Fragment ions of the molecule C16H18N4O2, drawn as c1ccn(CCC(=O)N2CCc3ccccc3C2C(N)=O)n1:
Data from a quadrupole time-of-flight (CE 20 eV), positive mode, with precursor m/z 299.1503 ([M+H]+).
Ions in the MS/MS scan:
strong (>30%): 186.092 [C12H12NO+] 214.087 [C13H12NO2+]
medium (5-30%): 123.056 [C6H7N2O+] 132.081 [C9H10N+]
